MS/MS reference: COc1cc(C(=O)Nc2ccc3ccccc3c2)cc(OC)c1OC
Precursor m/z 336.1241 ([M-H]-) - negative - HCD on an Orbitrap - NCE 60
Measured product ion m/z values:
peak_mz	relative abundance	Ion
137.024	1.000
262.050	0.880
291.053	0.846
306.076	0.606	C18H12NO4-
135.032	0.329
120.008	0.294
109.029	0.289
49.008	0.237
234.055	0.237
288.066	0.193	C18H10NO3-
81.034	0.190
41.998	0.174	CNO-
122.000	0.163
290.045	0.160
155.034	0.144
163.998	0.130
